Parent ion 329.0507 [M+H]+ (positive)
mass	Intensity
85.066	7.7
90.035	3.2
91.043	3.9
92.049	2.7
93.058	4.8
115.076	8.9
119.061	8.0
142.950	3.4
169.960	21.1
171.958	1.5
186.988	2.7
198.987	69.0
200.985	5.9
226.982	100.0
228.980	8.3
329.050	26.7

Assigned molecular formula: C13H17BrN2O3. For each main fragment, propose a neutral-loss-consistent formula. 226.982 C8H8BrN2O+; 198.987 C7H8BrN2+; 169.960 C6H5BrN+; 119.061 C7H7N2+; 115.076 C6H11O2+; 93.058 C6H7N+; 91.043 C6H5N+; 85.066 C5H9O+. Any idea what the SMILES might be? Cc1ccnc(NC(=O)COCC2CCCO2)c1Br. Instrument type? Bruker timsTOF Pro 2. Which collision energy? stepped 20/40/60 eV. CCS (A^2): 162.0.
